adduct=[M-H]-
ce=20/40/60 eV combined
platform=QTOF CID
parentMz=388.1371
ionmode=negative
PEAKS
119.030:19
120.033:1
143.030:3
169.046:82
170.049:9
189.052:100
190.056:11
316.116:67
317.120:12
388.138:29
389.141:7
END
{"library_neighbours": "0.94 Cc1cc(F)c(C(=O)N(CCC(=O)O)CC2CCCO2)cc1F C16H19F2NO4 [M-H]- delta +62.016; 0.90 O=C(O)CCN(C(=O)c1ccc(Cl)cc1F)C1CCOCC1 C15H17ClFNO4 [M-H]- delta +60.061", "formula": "C21H21F2NO4", "smiles": "O=C(O)CCN(C(=O)c1ccc(-c2ccc(F)cc2)cc1F)C1CCOCC1"}
